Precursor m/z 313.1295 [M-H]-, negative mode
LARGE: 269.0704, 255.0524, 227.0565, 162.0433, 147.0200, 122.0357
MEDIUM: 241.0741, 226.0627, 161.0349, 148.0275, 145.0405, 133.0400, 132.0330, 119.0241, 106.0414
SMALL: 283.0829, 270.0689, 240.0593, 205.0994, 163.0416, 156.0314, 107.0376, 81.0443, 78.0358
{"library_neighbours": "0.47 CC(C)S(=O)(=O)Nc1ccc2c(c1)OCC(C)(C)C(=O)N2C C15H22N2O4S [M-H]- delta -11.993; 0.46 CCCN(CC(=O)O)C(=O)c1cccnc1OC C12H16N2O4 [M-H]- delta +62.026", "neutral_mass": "314.1379", "candidate_formulas": "C11H27ClN4S2 (+0.7 ppm), C14H20F2N4S (-2.9 ppm), C16H18N4O3 (-3.5 ppm), C15H26Cl2F2 (-3.8 ppm), C9H18N10OS (-5.7 ppm); 42 CHNOPSFCl formulas within 10 ppm", "formula": "C16H18N4O3", "fragments": "269.0704 C13H9N4O3-, 255.0524 C12H7N4O3-, 227.0565 C11H7N4O2-, 162.0433 C8H6N2O2-, 161.0349 C8H5N2O2-", "smiles": "CCCOc1ccc(-c2noc(-c3cc(C)[nH]n3)n2)cc1OC", "name": "3-(3-methoxy-4-propoxyphenyl)-5-(5-methyl-1H-pyrazol-3-yl)-1,2,4-oxadiazole", "instrument": "Bruker timsTOF Pro 2", "collision_energy": "40 eV", "ccs": "199.5"}
